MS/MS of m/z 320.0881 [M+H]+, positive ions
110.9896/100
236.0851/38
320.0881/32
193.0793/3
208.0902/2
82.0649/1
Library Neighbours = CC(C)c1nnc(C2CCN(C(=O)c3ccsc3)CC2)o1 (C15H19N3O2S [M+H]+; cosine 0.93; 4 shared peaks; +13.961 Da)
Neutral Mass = 319.0813
Formula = C15H17N3OS2
Smiles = O=C(c1cccs1)N1CCC(c2nnc(C3CC3)s2)CC1
Instrument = Orbitrap ID-X
Collision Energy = NCE 20/30/60 merged
